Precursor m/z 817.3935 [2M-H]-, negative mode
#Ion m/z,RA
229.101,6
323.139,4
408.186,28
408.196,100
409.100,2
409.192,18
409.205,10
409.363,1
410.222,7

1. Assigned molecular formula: C23H27N3O4
2. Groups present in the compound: amide, methoxy, benzene ring, pyridine, piperidine
3. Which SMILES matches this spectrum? COc1cc(OC)cc(-c2cccc(NC(=O)C3CCCN(C(=O)C4CC4)C3)n2)c1
4. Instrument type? Bruker timsTOF Pro 2
5. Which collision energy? 60 eV
6. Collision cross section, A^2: 281.8
